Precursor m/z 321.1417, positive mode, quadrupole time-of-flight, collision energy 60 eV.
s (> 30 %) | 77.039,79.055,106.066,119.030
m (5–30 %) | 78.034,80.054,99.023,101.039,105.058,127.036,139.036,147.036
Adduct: [M+H]+
Formula: C17H18F2N2O2
Smiles: [nH]1ccc(C2CC2)c1C(=O)NC(COC)c1ccc(F)c(F)c1
Name: 3-cyclopropyl-N-[1-(3,4-difluorophenyl)-2-methoxyethyl]-1H-pyrrole-2-carboxamide
